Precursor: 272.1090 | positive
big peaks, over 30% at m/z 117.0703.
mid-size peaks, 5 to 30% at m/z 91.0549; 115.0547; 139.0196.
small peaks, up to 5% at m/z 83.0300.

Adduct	[M+H-H2O]+
Neutral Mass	289.1114
Formula	C16H16FNO3
Fragments	139.0196 C7H4FO2+, 117.0703 C9H9+, 115.0547 C9H7+
Groups	amide, phenol, alcohol, benzene ring, aryl fluoride
Name	2-fluoro-6-hydroxy-N-{2-[4-(hydroxymethyl)phenyl]ethyl}benzamide
Smiles	O=C(NCCc1ccc(CO)cc1)c1c(O)cccc1F
Instrument	Bruker timsTOF Pro 2
Collision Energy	40 eV
Ccs	150.3
